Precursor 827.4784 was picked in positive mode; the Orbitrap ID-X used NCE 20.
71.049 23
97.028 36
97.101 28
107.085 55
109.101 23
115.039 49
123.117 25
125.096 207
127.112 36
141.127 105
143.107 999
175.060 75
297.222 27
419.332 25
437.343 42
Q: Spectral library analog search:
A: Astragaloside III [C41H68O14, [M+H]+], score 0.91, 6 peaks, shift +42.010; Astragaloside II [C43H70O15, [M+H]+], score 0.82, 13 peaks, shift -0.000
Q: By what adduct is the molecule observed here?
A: [M+H]+
Q: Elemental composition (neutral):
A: C43H70O15
Q: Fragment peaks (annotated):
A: 437.343 C30H45O2+, 175.060 C7H11O5+, 143.107 C8H15O2+, 141.127 C9H17O+, 127.112 C8H15O+, 125.096 C8H13O+, 115.039 C5H7O3+, 107.085 C8H11+
Q: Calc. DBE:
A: 9
Q: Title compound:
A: Isoastragaloside II
Q: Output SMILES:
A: C1CC(C)(C2C(O)CC3(C)C4CC(OC5OC(CO)C(O)C(O)C5O)C5C(C)(C)C(OC6OCC(O)C(OC(C)=O)C6O)CCC56CC46CCC23C)OC1C(C)(C)O
Q: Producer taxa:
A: Astragalus mongholicus, Astragalus membranaceus and others
